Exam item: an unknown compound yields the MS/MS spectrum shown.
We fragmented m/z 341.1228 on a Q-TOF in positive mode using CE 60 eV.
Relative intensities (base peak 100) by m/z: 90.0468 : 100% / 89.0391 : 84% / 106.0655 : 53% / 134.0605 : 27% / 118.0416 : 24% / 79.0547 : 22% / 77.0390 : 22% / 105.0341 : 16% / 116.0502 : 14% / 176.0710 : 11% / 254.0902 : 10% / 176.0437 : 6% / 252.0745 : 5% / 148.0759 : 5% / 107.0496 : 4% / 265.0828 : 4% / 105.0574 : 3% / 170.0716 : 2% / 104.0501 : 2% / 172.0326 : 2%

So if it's [M+H]+, the molecule itself is 341.1228 - 1.0073 = 340.1155 Da.
Mass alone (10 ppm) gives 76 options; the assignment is C15H15F3N4O2, error +2.4 ppm, RDBE 9.
The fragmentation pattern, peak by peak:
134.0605 C8H8NO+, loss of C7H8F3N3O
106.0655 C7H8N+, loss of C8H8F3N3O2
89.0391 C7H5+, loss of C8H11F3N4O2
79.0547 C6H7+, loss of C9H9F3N4O2
77.0390 C6H5+, loss of C9H11F3N4O2; phenyl
Cleavage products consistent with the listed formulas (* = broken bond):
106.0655 *NCc1ccc(*)cc1
89.0391 *Cc1ccc(*)cc1
79.0547 *c1ccc(*)cc1
77.0390 *c1ccc(*)cc1
The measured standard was 4-(acetamidomethyl)-N-[1-methyl-5-(trifluoromethyl)-1H-pyrazol-3-yl]benzamide (C15H15F3N4O2), SMILES CC(=O)NCc1ccc(C(=O)Nc2cc(C(F)(F)F)n(C)n2)cc1.
